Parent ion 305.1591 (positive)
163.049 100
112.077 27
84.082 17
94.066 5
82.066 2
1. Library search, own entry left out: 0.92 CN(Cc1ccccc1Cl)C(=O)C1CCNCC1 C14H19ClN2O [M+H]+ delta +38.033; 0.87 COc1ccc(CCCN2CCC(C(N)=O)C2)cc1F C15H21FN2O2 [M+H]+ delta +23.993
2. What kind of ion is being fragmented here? [M+H]+
3. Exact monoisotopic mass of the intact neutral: 304.1511
4. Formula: C13H19F3N4O
5. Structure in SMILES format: CN(Cc1cn(C)nc1C(F)(F)F)C(=O)C1CCNCC1
6. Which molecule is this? N-methyl-N-{[1-methyl-3-(trifluoromethyl)-1H-pyrazol-4-yl]methyl}piperidine-4-carboxamide
7. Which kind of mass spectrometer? Bruker timsTOF Pro 2
8. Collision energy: 40 eV
9. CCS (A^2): 165.9
